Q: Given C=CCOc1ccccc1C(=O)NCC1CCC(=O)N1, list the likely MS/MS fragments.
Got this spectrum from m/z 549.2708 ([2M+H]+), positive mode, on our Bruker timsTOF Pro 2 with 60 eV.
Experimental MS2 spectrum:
strong (>30%): 133.029 133.065 161.060
medium (5-30%): 105.070 115.055 121.028 143.049
